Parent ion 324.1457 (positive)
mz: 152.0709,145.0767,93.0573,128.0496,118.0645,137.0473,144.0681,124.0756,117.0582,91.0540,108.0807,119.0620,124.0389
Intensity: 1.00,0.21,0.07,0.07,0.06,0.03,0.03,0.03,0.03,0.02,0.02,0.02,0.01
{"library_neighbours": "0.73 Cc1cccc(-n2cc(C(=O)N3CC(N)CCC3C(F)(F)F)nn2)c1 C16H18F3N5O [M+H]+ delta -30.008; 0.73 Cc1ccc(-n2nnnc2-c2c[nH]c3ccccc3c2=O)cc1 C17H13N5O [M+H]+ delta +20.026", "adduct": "[M+H]+", "candidate_formulas": "C17H17N5O2 (+0.6 ppm), C17H25NOS2 (+2.1 ppm), C12H18ClN9 (+3.3 ppm), C12H17F4N5O (+4.6 ppm); 34 CHNOPSFCl formulas within 10 ppm", "formula": "C17H17N5O2", "fragments": "118.0645 C8H8N+; 93.0573 C6H7N+", "smiles": "CCc1cnccc1C(=O)Nc1ccc(-n2cc(CO)nn2)cc1", "instrument": "Bruker timsTOF Pro 2", "collision_energy": "40 eV", "ccs": "188.2"}
